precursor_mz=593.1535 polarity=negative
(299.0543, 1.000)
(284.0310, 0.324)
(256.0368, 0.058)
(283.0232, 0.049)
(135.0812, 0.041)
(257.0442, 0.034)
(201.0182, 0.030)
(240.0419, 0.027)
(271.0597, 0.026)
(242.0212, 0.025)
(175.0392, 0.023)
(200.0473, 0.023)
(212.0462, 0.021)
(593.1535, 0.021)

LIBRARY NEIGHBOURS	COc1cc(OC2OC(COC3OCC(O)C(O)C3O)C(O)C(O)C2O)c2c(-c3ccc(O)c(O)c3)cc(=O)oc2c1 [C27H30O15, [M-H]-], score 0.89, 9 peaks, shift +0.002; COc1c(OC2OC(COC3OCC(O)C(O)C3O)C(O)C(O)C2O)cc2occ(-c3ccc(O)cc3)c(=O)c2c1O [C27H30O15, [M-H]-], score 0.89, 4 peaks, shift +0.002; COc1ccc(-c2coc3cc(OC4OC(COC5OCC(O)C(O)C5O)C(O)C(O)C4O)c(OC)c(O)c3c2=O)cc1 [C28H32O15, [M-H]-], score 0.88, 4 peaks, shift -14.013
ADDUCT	[M-H]-
NEUTRAL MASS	594.1585
FORMULA	C27H30O15
CLASS	Phenylpropanoids and polyketides > Coumarins and derivatives > Coumarin glycosides
GROUPS	phenol, alcohol, methoxy, glycoside, benzene ring
SMILES	COc1cc(OC2OC(COC3OCC(O)(CO)C3O)C(O)C(O)C2O)c2c(-c3ccc(O)c(O)c3)cc(=O)oc2c1
REPORTED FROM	Hintonia standleyana, Hintonia latiflora
INSTRUMENT	Orbitrap ID-X
COLLISION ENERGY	NCE 20/30/60 merged
